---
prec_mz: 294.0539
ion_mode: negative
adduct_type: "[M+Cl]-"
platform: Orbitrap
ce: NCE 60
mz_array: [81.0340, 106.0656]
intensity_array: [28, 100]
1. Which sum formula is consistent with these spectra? C14H13NO4
2. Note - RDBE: 9
3. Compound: 2-methyl-4-(2-methylfuran-3-amido)benzoic acid
4. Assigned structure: c1cc(C(=O)Nc2ccc(C(=O)O)c(C)c2)c(C)o1
